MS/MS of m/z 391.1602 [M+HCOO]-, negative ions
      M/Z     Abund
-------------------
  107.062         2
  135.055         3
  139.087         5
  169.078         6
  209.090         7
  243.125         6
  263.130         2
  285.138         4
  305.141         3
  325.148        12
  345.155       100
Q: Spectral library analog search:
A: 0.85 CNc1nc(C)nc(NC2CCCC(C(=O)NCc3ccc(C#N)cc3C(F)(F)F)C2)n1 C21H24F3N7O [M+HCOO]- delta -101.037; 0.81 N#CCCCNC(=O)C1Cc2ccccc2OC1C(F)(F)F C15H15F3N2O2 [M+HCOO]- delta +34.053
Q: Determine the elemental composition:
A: C15H21F3N4O2
Q: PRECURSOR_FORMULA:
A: C16H22F3N4O4-
Q: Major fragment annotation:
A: 345.155 C15H20F3N4O2-; 325.148 C15H19F2N4O2-; 243.125 C13H15N4O-; 209.090 C8H12F3N2O-; 169.078 C8H10FN2O-
Q: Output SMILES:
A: Cn1nccc1CCC(=O)N1CC(NC(C)=O)CCC1C(F)(F)F
Q: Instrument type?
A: Bruker timsTOF Pro 2
Q: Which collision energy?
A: stepped 20/40/60 eV
Q: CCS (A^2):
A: 185.4
